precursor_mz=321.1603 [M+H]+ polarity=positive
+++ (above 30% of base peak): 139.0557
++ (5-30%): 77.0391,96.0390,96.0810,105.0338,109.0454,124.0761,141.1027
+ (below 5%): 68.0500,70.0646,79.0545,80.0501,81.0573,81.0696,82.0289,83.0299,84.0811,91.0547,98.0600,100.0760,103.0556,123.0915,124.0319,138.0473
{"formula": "C17H21FN2O3", "groups": "amide; lactam; methoxy; benzene ring; piperidine; aryl fluoride", "smiles": "COc1ccc(CCC(=O)N2CCCC3C(=O)NCC32)cc1F", "instrument": "Bruker timsTOF Pro 2", "collision_energy": "60 eV", "ccs": "162.0"}
